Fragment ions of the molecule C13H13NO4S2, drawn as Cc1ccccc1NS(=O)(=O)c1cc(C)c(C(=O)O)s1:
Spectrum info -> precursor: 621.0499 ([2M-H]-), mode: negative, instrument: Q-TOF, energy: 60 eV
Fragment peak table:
[
266.032,"999" "C12H12NO2S2-"
202.069,"976"
70.995,"194"
160.974,"160" "C5H5O2S2-"
106.065,"114" "C7H8N-"
]
Ion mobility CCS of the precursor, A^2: 225.8
